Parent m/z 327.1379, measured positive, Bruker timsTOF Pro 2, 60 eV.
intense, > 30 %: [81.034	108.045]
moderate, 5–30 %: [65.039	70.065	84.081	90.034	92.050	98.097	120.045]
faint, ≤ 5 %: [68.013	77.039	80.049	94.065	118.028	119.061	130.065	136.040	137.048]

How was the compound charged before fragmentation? [M+H]+. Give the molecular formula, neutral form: C15H22N2O4S. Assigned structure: CCOC(=O)c1ccc(NS(=O)(=O)N2CCCCCC2)cc1.
